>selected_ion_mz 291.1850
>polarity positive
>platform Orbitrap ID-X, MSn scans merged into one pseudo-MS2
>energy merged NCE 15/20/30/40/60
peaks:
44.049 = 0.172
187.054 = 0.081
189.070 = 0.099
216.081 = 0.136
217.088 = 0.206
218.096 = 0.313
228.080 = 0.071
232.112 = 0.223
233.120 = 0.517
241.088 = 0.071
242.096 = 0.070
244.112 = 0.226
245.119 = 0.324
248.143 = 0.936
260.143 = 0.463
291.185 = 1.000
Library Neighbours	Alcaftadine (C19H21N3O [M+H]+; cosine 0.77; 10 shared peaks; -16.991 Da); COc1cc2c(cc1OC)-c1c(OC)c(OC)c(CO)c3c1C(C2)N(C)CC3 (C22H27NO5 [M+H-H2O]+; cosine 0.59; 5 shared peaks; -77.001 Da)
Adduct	[M+H]+
Formula	C20H22N2
Class	Organoheterocyclic compounds / Benzocycloheptapyridines
Smiles	c1cccc2c1CCc1cccnc1C2=C1CCN(C)CC1
Name	Azatadine
